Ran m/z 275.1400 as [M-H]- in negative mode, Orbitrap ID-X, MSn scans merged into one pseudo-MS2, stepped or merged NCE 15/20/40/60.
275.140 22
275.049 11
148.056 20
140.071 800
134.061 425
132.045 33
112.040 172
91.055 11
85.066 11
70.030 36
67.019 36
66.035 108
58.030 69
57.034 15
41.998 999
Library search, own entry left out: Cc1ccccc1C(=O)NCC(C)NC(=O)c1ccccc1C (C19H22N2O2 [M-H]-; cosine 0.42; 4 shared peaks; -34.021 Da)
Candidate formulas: C15H20N2O3 (-0.4 ppm), C10H21ClN6O (+2.7 ppm), C8H20N8OS (-2.9 ppm), C9H21N6O2P (+3.3 ppm), C10H20F4N2O2 (+4.3 ppm); 7 CHNOPSFCl formulas within 5 ppm
What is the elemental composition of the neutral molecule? C15H20N2O3
Give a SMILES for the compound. C(=O)(NCCC1(O)CCC1)Nc1cccc2c1CCO2
